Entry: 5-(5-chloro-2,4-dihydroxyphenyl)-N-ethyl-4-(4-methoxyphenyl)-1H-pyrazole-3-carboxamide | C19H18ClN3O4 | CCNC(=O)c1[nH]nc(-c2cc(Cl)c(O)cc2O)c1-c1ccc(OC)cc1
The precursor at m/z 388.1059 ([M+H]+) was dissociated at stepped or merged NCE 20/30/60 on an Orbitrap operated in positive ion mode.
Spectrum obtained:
strong (>30%): 68.9969 224.0584 239.0816 301.0375 343.0474 388.1058
medium (5-30%): 211.0869 237.0662 238.0739 262.0740 265.0610 275.0581 293.0563 300.0300 307.0714
